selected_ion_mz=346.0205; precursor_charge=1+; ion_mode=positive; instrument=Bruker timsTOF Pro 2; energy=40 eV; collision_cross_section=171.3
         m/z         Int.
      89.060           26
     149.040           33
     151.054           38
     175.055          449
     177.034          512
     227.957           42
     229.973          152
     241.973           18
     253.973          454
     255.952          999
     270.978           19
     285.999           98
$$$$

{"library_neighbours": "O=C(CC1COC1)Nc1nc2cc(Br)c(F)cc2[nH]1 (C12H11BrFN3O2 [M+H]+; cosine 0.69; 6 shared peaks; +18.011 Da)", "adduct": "[M+H]+", "formula": "C12H13BrFN3O3", "precursor_ion": "C12H14BrFN3O3+", "fragments": "285.999 C10H10BrFN3O+, 255.952 C8H4BrFN3O+, 253.973 C9H6BrFN3+, 229.973 C7H6BrFN3+, 227.957 C7H4BrFN3+", "smiles": "COCC(OC)C(=O)Nc1nc2cc(Br)c(F)cc2[nH]1"}
